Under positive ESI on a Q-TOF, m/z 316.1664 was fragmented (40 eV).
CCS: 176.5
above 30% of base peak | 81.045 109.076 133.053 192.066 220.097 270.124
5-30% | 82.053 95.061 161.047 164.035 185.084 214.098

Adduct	[M+H]+
Formula	C17H21N3O3
Neutral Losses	C2H6O (ethanol) to 270.124
Groups	ester; aniline nitrogen; benzene ring; pyrazole
Smiles	CCOC(=O)c1ccc2c(c1)N(Cc1ccnn1CC)CCO2
